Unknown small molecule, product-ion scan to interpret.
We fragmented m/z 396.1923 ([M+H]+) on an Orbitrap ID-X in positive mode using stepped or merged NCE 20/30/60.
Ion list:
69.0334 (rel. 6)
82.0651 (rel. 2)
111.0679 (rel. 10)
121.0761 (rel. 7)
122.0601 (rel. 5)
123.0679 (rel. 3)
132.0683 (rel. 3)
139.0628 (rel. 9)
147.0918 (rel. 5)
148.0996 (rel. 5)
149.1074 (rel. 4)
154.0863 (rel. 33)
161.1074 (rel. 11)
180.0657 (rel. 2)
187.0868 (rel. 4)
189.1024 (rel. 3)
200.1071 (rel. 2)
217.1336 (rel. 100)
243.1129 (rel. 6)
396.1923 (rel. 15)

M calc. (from [M+H]+): 396.1923 - 1.0073 = 395.1850 Da
At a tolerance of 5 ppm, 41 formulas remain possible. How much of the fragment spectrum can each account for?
C22H25N3O4 +1.3 ppm, 100%
C19H26FN3O5 -1.6 ppm, 100%
C17H26ClN7O2 +3.5 ppm, 100%
C16H26N7O3P +3.9 ppm, 100%
Tie-break: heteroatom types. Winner C22H25N3O4 (+1.3 ppm, RDBE 12); runner-up C19H26FN3O5 needs more element kinds.
Product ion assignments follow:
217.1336 C13H17N2O+, loss of C9H9NO3
161.1074 C10H13N2+, loss of C12H13NO4
154.0863 C8H12NO2+, loss of C14H14N2O2
139.0628 C7H9NO2+, loss of C15H17N2O2
111.0679 C6H9NO+, loss of C16H17N2O3
Rough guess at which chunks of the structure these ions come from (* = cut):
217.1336 *Nc1ccc2c(c1)CCCN2C(=O)C1CC1
154.0863 *Nc1cc(OC)cc(OC)c1
111.0679 *CCN(*)C(=O)C1CC1
Everything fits COc1cc(NC(=O)Nc2ccc3c(c2)CCCN3C(=O)C2CC2)cc(OC)c1, a C22H25N3O4 molecule.
